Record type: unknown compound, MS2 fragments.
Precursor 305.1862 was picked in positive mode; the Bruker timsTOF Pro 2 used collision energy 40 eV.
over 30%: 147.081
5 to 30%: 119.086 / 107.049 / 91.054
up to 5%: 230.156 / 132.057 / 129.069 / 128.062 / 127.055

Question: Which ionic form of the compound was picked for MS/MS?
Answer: [M+H]+
Question: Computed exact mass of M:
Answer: 304.1787
Question: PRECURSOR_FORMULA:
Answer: C17H25N2O3+
Question: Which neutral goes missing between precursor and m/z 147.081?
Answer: C7H14N2O2
Question: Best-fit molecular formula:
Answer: C17H24N2O3
Question: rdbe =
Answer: 7
Question: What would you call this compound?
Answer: 2-({1-[2-(2,3-dihydro-1-benzofuran-5-yl)ethyl]-3-methylpyrrolidin-3-yl}amino)acetic acid
Question: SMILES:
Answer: CC1(NCC(=O)O)CCN(CCc2ccc3c(c2)CCO3)C1
